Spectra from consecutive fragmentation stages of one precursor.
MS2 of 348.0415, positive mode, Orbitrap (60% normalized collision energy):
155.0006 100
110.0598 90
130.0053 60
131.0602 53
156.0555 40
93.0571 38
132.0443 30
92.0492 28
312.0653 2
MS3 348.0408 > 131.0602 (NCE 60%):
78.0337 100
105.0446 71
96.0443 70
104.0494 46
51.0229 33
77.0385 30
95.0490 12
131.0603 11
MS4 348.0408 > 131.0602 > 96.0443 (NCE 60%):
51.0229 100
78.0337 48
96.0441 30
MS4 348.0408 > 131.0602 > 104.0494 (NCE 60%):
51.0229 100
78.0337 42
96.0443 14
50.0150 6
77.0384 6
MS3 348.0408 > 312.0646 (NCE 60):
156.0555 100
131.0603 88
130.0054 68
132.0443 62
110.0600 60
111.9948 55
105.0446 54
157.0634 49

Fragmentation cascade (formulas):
C15H12Cl2N5O+ -(ClH)-> C15H11ClN5O+
1. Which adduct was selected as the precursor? [M+H]+
2. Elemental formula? C15H11Cl2N5O
3. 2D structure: c1nn(-c2cccc(Cl)n2)c(=O)c(Cl)c1NCc1ccccn1
4. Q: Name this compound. 4-chloro-2-(6-chloro-2-pyridinyl)-5-[(2-pyridinylmethyl)amino]-3(2H)-pyridazinone
